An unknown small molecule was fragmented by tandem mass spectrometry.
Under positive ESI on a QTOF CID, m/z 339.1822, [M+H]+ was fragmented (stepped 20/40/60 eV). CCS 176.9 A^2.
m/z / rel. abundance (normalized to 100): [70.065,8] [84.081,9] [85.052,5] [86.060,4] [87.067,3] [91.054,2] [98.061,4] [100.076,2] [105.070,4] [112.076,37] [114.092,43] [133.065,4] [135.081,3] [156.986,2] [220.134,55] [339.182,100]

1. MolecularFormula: C19H22N4O2
2. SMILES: N#Cc1ccnc(NCc2cccc(OCCN3CCOCC3)c2)c1
